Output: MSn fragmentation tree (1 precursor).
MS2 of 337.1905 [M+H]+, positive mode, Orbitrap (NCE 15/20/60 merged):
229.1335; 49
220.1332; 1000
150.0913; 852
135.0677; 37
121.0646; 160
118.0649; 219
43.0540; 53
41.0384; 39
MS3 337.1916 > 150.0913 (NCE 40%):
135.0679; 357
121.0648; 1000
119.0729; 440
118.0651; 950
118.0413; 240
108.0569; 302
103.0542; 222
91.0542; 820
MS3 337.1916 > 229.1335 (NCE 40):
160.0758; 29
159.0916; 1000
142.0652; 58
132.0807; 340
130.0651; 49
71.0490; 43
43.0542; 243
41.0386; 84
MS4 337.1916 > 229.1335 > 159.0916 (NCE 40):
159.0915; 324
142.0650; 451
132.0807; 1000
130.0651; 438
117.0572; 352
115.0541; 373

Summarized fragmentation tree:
C21H25N2O2+ -(C12H13NO)-> C9H12NO+
C21H25N2O2+ -(C7H8O)-> C14H17N2O+ -(C4H6O)-> C10H11N2+
formula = C21H24N2O2
smiles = COc1ccc(C(CNC(=O)C(C)C)c2c[nH]c3ccccc23)cc1
name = N-[2-(1H-indol-3-yl)-2-(4-methoxyphenyl)ethyl]-2-methylpropanamide
